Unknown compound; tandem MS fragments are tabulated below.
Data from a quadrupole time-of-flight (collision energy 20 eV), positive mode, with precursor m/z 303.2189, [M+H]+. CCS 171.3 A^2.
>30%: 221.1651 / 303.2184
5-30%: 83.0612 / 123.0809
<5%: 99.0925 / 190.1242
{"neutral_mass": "302.2107", "precursor_ion": "C17H27N4O+", "fragments": "221.1651 C13H21N2O+, 123.0809 C8H11O+, 83.0612 C4H7N2+", "formula": "C17H26N4O", "rdbe": "7", "groups": "amide; tertiary amine; piperazine; imidazole", "smiles": "CN1CCN(C(=O)C2=CCCCCC2)CC1c1nccn1C"}
